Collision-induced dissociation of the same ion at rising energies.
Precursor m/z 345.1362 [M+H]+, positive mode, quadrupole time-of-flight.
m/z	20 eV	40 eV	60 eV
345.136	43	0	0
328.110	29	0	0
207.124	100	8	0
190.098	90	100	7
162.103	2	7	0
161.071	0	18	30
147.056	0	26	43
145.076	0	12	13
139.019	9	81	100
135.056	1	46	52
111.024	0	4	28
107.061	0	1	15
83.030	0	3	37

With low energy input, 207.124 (C10H15N4O+) is the prominent product ion; with high energy input, 139.019 (C7H4FO2+) is.
Q: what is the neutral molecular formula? C17H17FN4O3
Which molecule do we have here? 2-[4-(4-fluoro-2-hydroxybenzoyl)piperazin-1-yl]pyridine-3-carboxamide
Best-matching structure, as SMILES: NC(=O)c1cccnc1N1CCN(C(=O)c2ccc(F)cc2O)CC1
